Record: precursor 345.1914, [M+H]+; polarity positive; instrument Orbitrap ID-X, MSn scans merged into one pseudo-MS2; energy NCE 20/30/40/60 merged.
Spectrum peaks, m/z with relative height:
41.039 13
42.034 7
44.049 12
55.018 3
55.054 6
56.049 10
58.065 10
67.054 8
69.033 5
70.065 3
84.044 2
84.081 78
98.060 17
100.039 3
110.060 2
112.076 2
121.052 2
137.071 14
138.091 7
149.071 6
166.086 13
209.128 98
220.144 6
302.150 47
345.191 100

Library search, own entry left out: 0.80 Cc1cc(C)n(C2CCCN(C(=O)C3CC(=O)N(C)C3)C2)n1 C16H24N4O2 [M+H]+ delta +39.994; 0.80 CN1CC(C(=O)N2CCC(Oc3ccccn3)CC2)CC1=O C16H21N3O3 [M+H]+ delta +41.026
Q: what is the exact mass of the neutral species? 344.1848
Molecular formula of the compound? C18H24N4O3
What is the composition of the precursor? C18H25N4O3+
Present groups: amide, lactam, pyrrolidine
In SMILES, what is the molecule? CN1CC(C(=O)N2CCC(COc3ccc(C4CC4)nn3)C2)CC1=O
